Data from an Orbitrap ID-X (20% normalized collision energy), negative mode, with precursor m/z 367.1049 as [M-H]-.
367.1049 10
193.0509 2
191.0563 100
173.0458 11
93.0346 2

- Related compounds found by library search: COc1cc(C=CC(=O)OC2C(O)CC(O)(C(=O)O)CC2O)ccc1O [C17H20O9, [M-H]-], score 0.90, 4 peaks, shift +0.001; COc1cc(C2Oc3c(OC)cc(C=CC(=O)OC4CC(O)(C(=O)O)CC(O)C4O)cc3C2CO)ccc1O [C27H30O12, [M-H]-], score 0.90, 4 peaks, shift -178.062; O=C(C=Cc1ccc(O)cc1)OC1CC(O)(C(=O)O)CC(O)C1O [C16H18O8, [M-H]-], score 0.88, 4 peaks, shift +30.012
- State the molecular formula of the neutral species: C17H20O9
- Which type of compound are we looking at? Organic oxygen compounds > Organooxygen compounds > Alcohols and polyols
- Which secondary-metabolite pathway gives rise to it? Shikimates and Phenylpropanoids / Phenylpropanoids (C6-C3)
- Any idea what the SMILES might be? COc1cc(C=CC(=O)OC2CC(O)(C(=O)O)CC(O)C2O)ccc1O
- Name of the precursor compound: 3-Feruloylquinic acid
- What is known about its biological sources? Coffea canephora, Artemisia annua, Prunus cerasus, Prunus avium, among others
